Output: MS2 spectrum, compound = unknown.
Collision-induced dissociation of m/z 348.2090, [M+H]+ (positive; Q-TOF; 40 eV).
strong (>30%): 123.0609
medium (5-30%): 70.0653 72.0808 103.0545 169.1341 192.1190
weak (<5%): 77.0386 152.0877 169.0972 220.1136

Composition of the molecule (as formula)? C19H26FN3O2
Inferred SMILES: O=C(CN(CCc1ccc(F)cc1)C1CC1)NCC(=O)N1CCCC1
What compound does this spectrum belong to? 2-{cyclopropyl[2-(4-fluorophenyl)ethyl]amino}-N-[2-oxo-2-(pyrrolidin-1-yl)ethyl]acetamide
